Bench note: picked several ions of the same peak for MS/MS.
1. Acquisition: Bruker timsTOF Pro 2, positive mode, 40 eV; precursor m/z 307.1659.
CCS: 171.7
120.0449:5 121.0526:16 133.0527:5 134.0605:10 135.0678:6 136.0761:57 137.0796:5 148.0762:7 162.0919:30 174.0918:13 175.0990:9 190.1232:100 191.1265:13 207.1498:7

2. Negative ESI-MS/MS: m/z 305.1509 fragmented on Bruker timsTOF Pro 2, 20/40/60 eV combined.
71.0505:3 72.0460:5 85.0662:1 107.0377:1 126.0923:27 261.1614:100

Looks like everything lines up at 306.1586 from 307.1659 as [M+H]+, 306.1582 from 305.1509 as [M-H]- neutral.
- Proposed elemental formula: C16H22N2O4
- Major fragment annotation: from the [M-H]- precursor, 261.1614 C15H21N2O2-; 126.0923 C7H12NO-; 72.0460 C3H6NO-
- SMILES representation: COc1ccccc1N1CCC(NC(=O)C(C)C(=O)O)CC1
